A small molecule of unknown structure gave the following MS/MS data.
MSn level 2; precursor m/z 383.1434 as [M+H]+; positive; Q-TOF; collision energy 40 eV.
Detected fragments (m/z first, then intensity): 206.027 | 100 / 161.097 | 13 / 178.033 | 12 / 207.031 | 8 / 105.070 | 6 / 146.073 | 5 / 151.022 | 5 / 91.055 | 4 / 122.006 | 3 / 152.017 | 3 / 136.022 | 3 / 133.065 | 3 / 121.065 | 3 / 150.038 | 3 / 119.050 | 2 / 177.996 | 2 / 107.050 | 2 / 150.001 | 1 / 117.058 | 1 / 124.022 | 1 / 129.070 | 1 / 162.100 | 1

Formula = C21H22N2O3S
Rdbe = 12
Smiles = COc1ccccc1C1(CNC(=O)c2ccc3c(c2)NC(=O)CCS3)CC1
